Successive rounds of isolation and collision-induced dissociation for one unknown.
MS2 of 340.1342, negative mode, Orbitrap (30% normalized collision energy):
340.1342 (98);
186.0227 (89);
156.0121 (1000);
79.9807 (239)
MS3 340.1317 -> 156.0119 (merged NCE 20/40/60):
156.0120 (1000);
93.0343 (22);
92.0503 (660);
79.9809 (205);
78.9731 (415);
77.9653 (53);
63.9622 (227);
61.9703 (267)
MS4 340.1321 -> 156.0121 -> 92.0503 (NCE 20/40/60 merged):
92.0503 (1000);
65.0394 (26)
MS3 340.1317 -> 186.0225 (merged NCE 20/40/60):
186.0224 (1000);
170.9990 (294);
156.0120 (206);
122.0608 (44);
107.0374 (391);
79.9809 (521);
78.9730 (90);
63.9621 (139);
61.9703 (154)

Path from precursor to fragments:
C15H22N3O4S- -(C9H16N2O2)-> C6H6NO2S- -(O2S)-> C6H6N-
C15H22N3O4S- -(C8H14N2O)-> C7H8NO3S-
Anyone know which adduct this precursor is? [M-H]-. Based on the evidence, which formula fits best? C15H23N3O4S. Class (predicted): Benzenesulfonamides. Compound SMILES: CCN1CCCC1CNC(=O)c1cc(S(N)(=O)=O)ccc1OC. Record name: Levosulpiride.
